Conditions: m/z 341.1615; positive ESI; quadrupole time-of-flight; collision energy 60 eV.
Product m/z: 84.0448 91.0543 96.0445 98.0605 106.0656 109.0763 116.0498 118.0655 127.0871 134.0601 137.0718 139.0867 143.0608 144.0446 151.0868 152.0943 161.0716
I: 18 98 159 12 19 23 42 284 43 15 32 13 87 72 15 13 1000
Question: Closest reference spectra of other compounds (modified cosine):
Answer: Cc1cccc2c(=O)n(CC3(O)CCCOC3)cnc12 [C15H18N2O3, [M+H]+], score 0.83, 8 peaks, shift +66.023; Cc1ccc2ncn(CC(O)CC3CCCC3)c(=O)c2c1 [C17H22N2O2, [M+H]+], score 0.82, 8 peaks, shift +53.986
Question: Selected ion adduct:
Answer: [M+H]+
Question: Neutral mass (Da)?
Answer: 340.1535
Question: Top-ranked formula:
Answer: C18H20N4O3
Question: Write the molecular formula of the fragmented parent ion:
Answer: C18H21N4O3+
Question: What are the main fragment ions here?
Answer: 161.0716 C9H9N2O+; 143.0608 C9H7N2+; 96.0445 C5H6NO+
Question: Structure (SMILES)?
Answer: Cc1cc(CN(C)C(=O)CCn2cnc3c(C)cccc3c2=O)no1
